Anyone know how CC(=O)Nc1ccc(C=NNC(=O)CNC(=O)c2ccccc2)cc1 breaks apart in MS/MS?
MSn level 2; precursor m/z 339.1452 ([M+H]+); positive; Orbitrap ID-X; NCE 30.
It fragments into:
small peaks (<5%) | 98.0957 131.0597 175.0737
mid-size peaks (5-30%) | 164.0702 297.0982
big peaks (>30%) | 122.0231 159.0547 176.0815
